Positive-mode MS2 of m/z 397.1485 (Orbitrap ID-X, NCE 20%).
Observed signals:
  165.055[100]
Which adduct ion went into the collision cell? [M+H]+. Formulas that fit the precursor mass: C25H26Cl2 (+0.2 ppm), C18H19F3N4O3 (+0.8 ppm), C14H29N4O3PS2 (-1.6 ppm), C14H21N8O4P (-2.8 ppm), C18H22F2N4O2S (-4.9 ppm); 73 CHNOPSFCl formulas within 5 ppm. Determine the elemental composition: C18H19F3N4O3. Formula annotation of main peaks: 165.055 C9H9O3+. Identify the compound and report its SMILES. COc1cccc(C(=O)N2CCN(c3ccc(C(F)(F)F)nn3)CC2)c1OC.
